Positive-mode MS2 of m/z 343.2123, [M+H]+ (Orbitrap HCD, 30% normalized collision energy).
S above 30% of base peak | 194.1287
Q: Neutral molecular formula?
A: C19H26N4O2
Q: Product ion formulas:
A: 194.1287 C10H16N3O+
Q: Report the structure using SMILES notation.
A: Cc1ccc(NC(=O)C(C)Nc2cnn(CC3CCCO3)c2)cc1C
